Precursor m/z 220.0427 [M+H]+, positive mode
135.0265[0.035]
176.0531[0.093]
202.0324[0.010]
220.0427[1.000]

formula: C11H9NO2S
precursor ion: C11H10NO2S+
fragments: 176.0531 C10H10NS+
neutral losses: CO2 (carbon dioxide) to 176.0531
smiles: Cc1nc(-c2ccc(C(=O)O)cc2)cs1
instrument: Orbitrap ID-X
collision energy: 20% (normalized)
